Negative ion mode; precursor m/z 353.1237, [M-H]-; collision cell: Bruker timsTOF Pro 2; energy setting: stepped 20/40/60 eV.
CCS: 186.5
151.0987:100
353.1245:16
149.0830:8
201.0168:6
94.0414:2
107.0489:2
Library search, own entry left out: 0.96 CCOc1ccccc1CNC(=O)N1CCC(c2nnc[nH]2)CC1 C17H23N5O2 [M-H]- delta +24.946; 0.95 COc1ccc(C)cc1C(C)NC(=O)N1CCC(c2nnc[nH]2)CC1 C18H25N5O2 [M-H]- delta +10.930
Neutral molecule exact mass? 354.1304
What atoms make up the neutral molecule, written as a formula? C16H17F3N4O2
Main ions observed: 201.0168 C9H4F3O2-; 151.0987 C7H11N4-; 149.0830 C7H9N4-
Please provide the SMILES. O=C(Cc1ccc(OC(F)(F)F)cc1)N1CCC(c2nnc[nH]2)CC1
Name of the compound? 1-[4-(4H-1,2,4-triazol-3-yl)piperidin-1-yl]-2-[4-(trifluoromethoxy)phenyl]ethan-1-one
